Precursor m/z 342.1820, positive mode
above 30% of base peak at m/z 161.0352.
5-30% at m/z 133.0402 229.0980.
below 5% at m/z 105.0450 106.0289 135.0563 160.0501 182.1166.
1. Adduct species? [M+H]+
2. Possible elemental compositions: C19H23N3O3 (+2.3 ppm), C17H28NO4P (-2.6 ppm), C19H26ClF2N (+7.4 ppm); 41 CHNOPSFCl formulas within 10 ppm
3. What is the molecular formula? C19H23N3O3
4. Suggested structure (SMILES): O=C(c1ccc2c(c1)[nH]c(=O)n2C1CCCC1)N1CC(O)(C2CC2)C1
5. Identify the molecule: 1-cyclopentyl-5-(3-cyclopropyl-3-hydroxyazetidine-1-carbonyl)-2,3-dihydro-1H-1,3-benzodiazol-2-one
6. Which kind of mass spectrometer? Bruker timsTOF Pro 2
7. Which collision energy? 40 eV
8. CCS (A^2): 191.1
